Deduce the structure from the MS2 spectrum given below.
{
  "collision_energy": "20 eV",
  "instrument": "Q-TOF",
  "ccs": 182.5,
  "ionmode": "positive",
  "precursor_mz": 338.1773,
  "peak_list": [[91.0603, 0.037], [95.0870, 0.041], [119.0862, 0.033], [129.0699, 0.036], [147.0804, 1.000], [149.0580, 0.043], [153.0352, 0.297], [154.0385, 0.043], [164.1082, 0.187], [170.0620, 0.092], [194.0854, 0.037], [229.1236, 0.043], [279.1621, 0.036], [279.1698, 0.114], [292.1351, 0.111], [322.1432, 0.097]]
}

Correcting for [M+H]+, the parent compound comes out at 338.1773 - 1.0073 = 337.1700 Da.
Taking C18H24FNO4 from the 33 candidates at 10 ppm (+3.2 ppm error, RDBE 7).
Proposed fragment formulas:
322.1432 C17H21FNO4+, loss of CH4
292.1351 C16H19FNO3+, loss of ethanol (C2H6O)
170.0620 C8H9FNO2+, loss of C10H16O2
153.0352 C8H6FO2+, loss of C10H19NO2
95.0870 C7H11+, loss of C11H14FNO4
Everything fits CCOC1CC(NC(=O)c2ccc(CO)c(F)c2)C12CCOCC2, a C18H24FNO4 molecule.
